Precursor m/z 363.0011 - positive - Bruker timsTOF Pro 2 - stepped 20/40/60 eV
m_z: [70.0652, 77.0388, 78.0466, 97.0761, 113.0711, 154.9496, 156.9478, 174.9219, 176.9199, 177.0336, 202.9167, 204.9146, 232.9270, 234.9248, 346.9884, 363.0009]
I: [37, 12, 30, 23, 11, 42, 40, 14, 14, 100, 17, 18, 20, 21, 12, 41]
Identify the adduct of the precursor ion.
[M+H]+
Determine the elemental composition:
C12H15BrN2O4S
Annotated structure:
COc1ccc(Br)cc1S(=O)(=O)NC1CCCNC1=O
Best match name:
5-bromo-2-methoxy-N-(2-oxopiperidin-3-yl)benzene-1-sulfonamide
